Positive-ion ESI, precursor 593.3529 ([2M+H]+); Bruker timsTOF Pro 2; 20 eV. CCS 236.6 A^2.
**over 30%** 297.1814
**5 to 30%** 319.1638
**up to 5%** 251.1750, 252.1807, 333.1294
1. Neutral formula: C15H24N2O4
2. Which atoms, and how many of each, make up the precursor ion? C30H49N4O8+
3. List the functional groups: carboxylic acid; amide
4. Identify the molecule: (2S,3S)-2-{2-[(3,5-dimethyl-1,2-oxazol-4-yl)methyl]propanamido}-3-methylpentanoic acid
5. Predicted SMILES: CCC(C)C(NC(=O)C(C)Cc1c(C)noc1C)C(=O)O
